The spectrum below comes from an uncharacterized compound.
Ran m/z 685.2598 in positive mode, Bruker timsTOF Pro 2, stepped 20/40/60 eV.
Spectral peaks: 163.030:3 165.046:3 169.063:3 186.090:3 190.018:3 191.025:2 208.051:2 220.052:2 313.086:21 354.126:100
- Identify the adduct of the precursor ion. [2M+Na]+
- Best-fit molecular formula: C17H21N3O2S
- Can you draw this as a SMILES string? C=CCOc1ccccc1CNC(=O)NCc1nc(C)c(C)s1
